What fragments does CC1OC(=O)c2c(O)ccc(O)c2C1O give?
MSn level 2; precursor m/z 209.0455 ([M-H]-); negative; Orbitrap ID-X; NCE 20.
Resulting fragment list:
Minor, ≤ 5 %: [152.011, 180.006]
Moderate, 5–30 %: [123.045, 93.034, 108.022, 147.045, 139.040]
Major, > 30 %: [165.019, 165.055, 121.029, 209.045]
